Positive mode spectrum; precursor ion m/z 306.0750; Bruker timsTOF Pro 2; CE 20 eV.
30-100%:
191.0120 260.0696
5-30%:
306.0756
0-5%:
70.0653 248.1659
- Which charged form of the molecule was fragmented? [M+H]+
- Monoisotopic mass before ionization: 305.0675
- MolecularFormula: C13H11F4NO3
- Neutral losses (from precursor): CH2O2 (formic acid (or H2O + CO)) to 260.0696
- Top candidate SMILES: C(=O)(c1cc(F)cc(C(F)(F)F)c1)N1CCCC1C(=O)O
